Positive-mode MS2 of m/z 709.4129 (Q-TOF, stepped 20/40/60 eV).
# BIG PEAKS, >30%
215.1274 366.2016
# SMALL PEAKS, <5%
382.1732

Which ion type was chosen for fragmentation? [2M+Na]+. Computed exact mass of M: 343.2121. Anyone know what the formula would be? C17H25N7O. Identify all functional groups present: urea, piperidine, pyrazole. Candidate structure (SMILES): C1CCN(c2ccc(C)nn2)CC1NC(=O)Nc1ccn(C(C)C)n1.
